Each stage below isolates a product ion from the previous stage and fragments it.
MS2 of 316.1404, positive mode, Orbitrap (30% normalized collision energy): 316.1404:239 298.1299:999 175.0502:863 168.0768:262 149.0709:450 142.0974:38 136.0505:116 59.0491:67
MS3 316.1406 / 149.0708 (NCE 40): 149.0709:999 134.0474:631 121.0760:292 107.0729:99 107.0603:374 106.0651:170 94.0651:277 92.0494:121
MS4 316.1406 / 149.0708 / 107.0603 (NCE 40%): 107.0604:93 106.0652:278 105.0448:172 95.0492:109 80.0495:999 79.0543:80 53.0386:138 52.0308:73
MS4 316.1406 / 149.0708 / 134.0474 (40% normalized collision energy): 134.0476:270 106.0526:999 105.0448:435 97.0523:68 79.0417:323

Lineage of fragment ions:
C15H18N5O3+, minus C7H9N3O2 gives C8H9N2O+, minus C2H2O gives C6H7N2+
C15H18N5O3+, minus C7H9N3O2 gives C8H9N2O+, minus CH3 gives C7H6N2O+
adduct	[M+H]+
formula	C15H17N5O3
smiles	COCCn1ccc(NC(=O)c2ccc3c(c2)[nH]c(=O)n3C)n1
